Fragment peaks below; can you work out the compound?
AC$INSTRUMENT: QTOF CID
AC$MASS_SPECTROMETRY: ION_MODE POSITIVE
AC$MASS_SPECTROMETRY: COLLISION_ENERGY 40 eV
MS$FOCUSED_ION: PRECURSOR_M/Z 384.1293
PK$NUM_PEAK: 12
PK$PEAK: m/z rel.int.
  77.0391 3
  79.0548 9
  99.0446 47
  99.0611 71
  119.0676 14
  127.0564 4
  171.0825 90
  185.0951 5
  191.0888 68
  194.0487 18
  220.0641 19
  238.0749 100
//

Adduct [M+H]+ -> M = 384.1293 - 1.0073 = 383.1220 Da
Of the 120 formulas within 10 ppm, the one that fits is C18H20ClF2N3O2 (+2.1 ppm, RDBE 9).
Fragment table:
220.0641 C11H11ClN3+, loss of C7H10F2O2
119.0676 C6H9F2+, loss of C12H12ClN3O2
99.0611 C6H8F+, loss of C12H13ClFN3O2
79.0548 C6H7+, loss of C12H14ClF2N3O2
77.0391 C6H5+, loss of C12H16ClF2N3O2; phenyl
For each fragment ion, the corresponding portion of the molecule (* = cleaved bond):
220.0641 *CCn1nc(-c2ccc(Cl)cc2)cc1N*
119.0676 *C1CCC(F)(F)CC1
79.0548 *c1ccc(*)cc1
77.0391 *c1ccc(*)cc1
Taken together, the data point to O=C(Nc1cc(-c2ccc(Cl)cc2)nn1CCO)C1CCC(F)(F)CC1 (C18H20ClF2N3O2).
